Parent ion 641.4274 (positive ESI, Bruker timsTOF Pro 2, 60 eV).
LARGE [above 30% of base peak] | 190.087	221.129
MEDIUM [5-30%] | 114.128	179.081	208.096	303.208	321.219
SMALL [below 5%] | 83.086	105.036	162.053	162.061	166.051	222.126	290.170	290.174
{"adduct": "[2M+H]+", "neutral_mass": "320.2100", "formula": "C18H28N2O3", "smiles": "CC(C)NC(=O)c1ccc(C(=O)N(C)C(CO)C(C)(C)C)cc1"}
